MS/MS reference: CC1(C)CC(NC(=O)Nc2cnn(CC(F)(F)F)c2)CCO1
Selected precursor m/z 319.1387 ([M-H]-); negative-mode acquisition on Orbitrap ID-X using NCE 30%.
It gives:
67.030 2
68.995 3
76.019 3
81.033 8
94.041 11
97.021 7
117.027 3
124.032 6
144.038 67
164.044 100
188.028 3
319.141 7
